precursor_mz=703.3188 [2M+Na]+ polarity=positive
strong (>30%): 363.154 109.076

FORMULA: C17H20N6O2
PRECURSOR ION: C34H40N12NaO4+
FRAGMENTS: 363.154 C17H20N6NaO2+, 109.076 C6H9N2+
SMILES: Cc1cc(C)nc(-n2cc(C(=O)OCCCn3cccn3)c(C)n2)n1
INSTRUMENT: Bruker timsTOF Pro 2
COLLISION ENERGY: 40 eV
CCS: 261.0
